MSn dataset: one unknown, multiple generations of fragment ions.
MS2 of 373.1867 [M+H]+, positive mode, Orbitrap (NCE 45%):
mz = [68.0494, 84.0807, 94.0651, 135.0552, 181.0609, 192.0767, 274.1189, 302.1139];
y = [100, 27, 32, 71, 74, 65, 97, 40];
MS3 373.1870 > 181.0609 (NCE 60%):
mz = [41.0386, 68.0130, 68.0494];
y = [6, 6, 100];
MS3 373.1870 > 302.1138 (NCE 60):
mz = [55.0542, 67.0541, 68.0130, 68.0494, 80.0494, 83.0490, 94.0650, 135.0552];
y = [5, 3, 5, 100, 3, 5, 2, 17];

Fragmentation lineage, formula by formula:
C19H25N4O4+ -(C11H16N2O)-> C8H9N2O3+
C19H25N4O4+ -(C4H9N)-> C15H16N3O4+
Formula	C19H24N4O4
Smiles	O=C(c1cc(=O)[nH]c(C2CC2)n1)N1CC2COCC2(C(=O)N2CCCC2)C1
